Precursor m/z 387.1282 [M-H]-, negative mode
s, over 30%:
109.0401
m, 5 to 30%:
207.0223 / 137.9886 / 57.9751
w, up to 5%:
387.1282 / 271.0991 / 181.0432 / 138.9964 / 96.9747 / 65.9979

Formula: C19H21FN4O2S
Groups: amide, aniline nitrogen, benzene ring, piperazine, thiazole, aryl fluoride
Smiles: C(C(=O)N1CCN(c2ccc(F)cc2)CC1)c1csc(NC(=O)C2CC2)n1
Instrument: Orbitrap ID-X
Collision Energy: 60% (normalized)
